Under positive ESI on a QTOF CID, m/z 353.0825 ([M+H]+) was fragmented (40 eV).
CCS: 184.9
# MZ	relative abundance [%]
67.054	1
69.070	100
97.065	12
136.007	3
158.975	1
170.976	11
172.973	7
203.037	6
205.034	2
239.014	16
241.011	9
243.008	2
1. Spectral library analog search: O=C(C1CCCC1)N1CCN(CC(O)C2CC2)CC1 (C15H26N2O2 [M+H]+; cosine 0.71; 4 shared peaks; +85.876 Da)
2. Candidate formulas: C17H18Cl2N2O2 (+2.0 ppm), C15H17ClN4O2S (-2.4 ppm), C11H13ClN10S (+5.2 ppm), C13H16N6O2S2 (-6.8 ppm), C8H19F2N4O5PS (-8.4 ppm); 136 CHNOPSFCl formulas within 10 ppm
3. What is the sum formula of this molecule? C17H18Cl2N2O2
4. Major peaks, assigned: 239.014 C11H9Cl2N2+; 97.065 C6H9O+; 69.070 C5H9+
5. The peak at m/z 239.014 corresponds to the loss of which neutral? C6H10O2
6. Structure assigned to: 1-(2,4-dichlorophenyl)-2-(1H-imidazol-1-yl)ethyl cyclopentanecarboxylate
7. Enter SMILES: O=C(OC(Cn1ccnc1)c1ccc(Cl)cc1Cl)C1CCCC1
